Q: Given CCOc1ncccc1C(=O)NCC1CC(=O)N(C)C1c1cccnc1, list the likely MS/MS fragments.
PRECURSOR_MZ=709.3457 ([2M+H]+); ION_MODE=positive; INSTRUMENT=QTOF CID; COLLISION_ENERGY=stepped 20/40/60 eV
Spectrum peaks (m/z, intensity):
over 30%:
355.1778 [C19H23N4O3+]
5 to 30%:
150.0556 [C8H8NO2+] 327.1464 [C17H19N4O3+]
up to 5%:
122.0240 [C6H4NO2+] 177.1026 [C10H13N2O+] 206.1299 [C11H16N3O+] 309.1351 [C17H17N4O2+]
Collision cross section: 264.6
